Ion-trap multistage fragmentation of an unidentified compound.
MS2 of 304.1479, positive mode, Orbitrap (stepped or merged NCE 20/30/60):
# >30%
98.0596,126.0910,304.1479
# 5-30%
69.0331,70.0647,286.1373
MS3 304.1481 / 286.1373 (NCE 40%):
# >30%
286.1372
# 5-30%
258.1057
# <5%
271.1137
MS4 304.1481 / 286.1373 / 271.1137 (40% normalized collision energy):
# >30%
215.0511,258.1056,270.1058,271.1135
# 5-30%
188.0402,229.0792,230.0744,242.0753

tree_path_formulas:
C16H22N3OS+, minus H2O gives C16H20N3S+, minus CH3 gives C15H17N3S+
Which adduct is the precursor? [M+H]+. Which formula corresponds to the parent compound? C16H21N3OS. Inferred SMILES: CCc1cccc2sc(NCCCN3CCCC3=O)nc12.
